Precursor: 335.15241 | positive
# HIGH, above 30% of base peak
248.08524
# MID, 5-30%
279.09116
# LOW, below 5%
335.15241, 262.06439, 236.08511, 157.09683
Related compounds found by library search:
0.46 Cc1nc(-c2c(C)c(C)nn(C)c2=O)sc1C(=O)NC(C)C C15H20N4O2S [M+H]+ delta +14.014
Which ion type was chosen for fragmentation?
[M+H]+
Exact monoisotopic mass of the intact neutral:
334.1463
Which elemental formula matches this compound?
C16H22N4O2S
Which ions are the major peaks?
248.08524 C12H14N3OS+, 236.08511 C11H14N3OS+
So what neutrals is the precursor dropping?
C4H9NO (morpholine) to 248.08524
SMILES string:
Cc1nn(CCNC(=O)N2CCOCC2)c(C)c1-c1ccsc1
Which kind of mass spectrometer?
Orbitrap ID-X
Collision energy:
20% (normalized)
